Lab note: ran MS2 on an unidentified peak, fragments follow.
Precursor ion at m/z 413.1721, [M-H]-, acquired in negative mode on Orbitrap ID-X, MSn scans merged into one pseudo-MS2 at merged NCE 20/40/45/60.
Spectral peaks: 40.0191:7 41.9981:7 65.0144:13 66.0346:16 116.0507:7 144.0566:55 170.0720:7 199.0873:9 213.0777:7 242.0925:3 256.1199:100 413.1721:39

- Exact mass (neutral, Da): 414.1804
- Interpreted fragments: 256.1199 C13H14N5O-; 199.0873 C12H11N2O-; 144.0566 C8H6N3-; 66.0346 C4H4N-; 65.0144 C3HN2-
- Which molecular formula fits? C23H22N6O2
- Anyone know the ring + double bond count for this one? 16
- Name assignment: 2-(1H-INDOL-3-YL)-1-{4-[5-(PYRIDIN-4-YL)-1H-PYRAZOLE-3-CARBONYL]PIPERAZIN-1-YL}ETHAN-1-ONE
- Write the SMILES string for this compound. O=C(Cc1c[nH]c2ccccc12)N1CCN(C(=O)c2cc(-c3ccncc3)n[nH]2)CC1
